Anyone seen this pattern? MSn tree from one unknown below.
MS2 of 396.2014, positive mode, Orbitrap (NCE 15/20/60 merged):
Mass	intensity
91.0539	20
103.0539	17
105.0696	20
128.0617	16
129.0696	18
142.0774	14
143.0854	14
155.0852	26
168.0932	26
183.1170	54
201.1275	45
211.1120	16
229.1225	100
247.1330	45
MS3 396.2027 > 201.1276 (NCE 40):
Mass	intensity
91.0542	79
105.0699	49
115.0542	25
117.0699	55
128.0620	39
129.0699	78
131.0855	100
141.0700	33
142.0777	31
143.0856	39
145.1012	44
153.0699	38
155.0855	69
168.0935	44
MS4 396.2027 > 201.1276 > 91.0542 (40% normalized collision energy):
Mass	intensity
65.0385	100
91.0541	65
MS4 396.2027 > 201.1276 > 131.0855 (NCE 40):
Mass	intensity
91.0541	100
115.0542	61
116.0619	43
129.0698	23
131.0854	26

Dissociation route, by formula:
C20H30NO7+ -(C6H13NO6)-> C14H17O+
{"adduct": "[M+NH4]+", "formula": "C20H26O7", "np_class": "Terpenoids > Sesquiterpenoids > Germacrane sesquiterpenoids", "smiles": "C=C(C(=O)OC1CC(C)=CCCC(CO)=CC2OC(=O)C(=C)C21)C(O)CO", "name": "cnicin", "main_genus": "Centaurea"}
